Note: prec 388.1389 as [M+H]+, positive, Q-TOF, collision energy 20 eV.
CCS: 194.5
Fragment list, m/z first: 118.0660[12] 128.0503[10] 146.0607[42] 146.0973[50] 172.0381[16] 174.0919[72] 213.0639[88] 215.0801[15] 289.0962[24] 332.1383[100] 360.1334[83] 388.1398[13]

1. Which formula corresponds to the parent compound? C19H16F3N5O
2. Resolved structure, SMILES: CC(C(=O)N1CCc2ccccc21)n1nnc(-c2cccc(C(F)(F)F)c2)n1
3. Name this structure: 1-(2,3-dihydro-1H-indol-1-yl)-2-{5-[3-(trifluoromethyl)phenyl]-2H-1,2,3,4-tetrazol-2-yl}propan-1-one
